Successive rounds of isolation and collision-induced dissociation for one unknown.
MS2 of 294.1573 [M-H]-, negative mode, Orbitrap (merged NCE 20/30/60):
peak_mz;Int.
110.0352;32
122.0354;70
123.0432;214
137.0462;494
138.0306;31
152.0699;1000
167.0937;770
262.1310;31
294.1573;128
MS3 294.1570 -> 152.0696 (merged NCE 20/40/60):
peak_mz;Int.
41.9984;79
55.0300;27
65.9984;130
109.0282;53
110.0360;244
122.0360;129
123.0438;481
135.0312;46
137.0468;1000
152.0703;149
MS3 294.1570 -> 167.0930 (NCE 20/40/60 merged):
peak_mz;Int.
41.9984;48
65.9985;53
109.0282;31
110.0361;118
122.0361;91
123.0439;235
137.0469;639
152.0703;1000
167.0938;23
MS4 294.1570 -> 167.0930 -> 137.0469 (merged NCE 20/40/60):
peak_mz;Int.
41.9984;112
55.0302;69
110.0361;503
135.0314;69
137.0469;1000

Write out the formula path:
C13H20N5O3- -(C7H12NO2)-> C6H8N4O-
C13H20N5O3- -(C6H9NO2)-> C7H11N4O- -(C2H6)-> C5H5N4O-
Proposed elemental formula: C13H21N5O3
Structure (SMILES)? COc1ncnc(N(C)C)c1NC(=O)NC1(C)CCOC1
What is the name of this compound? 1-[4-(dimethylamino)-6-methoxypyrimidin-5-yl]-3-(3-methyloxolan-3-yl)urea
